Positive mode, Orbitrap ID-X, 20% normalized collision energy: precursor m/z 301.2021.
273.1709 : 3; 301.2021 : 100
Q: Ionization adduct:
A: [M+H]+
Q: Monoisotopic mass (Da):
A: 300.1950
Q: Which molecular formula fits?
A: C17H24N4O
Q: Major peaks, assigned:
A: 273.1709 C15H21N4O+
Q: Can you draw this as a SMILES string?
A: Cc1nc(C2CCC2)cc(N2CCN(C(=O)C3CC3)CC2)n1
